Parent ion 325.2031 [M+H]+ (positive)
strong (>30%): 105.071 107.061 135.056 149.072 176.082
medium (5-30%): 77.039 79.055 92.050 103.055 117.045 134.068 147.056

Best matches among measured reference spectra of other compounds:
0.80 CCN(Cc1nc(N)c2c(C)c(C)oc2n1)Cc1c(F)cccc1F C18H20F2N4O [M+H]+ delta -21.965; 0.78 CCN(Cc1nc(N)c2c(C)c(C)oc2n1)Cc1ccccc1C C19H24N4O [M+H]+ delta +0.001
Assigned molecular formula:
C19H24N4O
Which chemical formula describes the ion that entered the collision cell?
C19H25N4O+
Interpreted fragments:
176.082 C9H10N3O+, 149.072 C8H9N2O+, 147.056 C8H7N2O+, 105.071 C8H9+, 77.039 C6H5+
Which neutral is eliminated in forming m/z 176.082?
C10H15N
Do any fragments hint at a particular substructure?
77.039 = phenyl
Inferred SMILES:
CCN(CCc1ccccc1)Cc1nc(N)c2c(C)c(C)oc2n1
MS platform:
Bruker timsTOF Pro 2
Energy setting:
60 eV
Collision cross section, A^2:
176.7
